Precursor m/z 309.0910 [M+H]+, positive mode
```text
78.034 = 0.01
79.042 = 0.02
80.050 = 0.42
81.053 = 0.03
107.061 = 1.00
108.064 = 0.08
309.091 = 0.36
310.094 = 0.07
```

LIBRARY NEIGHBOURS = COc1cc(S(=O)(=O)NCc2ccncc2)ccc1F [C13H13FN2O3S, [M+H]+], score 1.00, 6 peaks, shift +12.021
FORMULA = C14H16N2O4S
FRAGMENTS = 107.061 C6H7N2+; 80.050 C5H6N+
SMILES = COc1ccc(S(=O)(=O)NCc2ccncc2)cc1OC
INSTRUMENT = Bruker timsTOF Pro 2
COLLISION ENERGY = stepped 20/40/60 eV
CCS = 177.2
